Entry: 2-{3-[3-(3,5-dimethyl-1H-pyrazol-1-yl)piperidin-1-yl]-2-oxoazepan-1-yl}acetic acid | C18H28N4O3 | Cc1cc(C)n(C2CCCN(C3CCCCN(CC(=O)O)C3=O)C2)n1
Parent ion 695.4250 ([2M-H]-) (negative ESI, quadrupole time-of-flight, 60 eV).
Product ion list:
70.029; 4 | 95.061; 23 | 124.078; 3 | 149.107; 7 | 347.208; 100
